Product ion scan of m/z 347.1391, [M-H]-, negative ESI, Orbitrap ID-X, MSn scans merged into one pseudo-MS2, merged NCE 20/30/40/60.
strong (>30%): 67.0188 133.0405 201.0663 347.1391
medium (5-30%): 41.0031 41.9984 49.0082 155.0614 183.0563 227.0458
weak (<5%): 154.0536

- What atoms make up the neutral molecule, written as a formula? C21H20N2O3
- What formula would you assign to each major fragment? 201.0663 C11H9N2O2-, 183.0563 C11H7N2O-, 133.0405 C7H5N2O-, 67.0188 C4H3O-, 41.9984 CNO-
- Diagnostic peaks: 41.9984 = cyanate
- Structure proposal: CCC(C(=O)Nc1ccccc1NC(=O)c1ccco1)c1ccccc1
